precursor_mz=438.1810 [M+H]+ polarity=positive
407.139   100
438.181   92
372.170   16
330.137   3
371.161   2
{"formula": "C22H24ClN7O", "fragments": "407.139 C21H20ClN6O+", "neutral_losses": "CH5N (methylamine) to 407.139", "groups": "amide; secondary amine; aniline nitrogen; benzene ring; piperazine; pyrimidine; aryl chloride", "smiles": "CNC(=O)c1ccccc1Nc1nc(Nc2ccc(N3CCNCC3)cc2)ncc1Cl", "instrument": "Orbitrap ID-X", "collision_energy": "NCE 20%"}
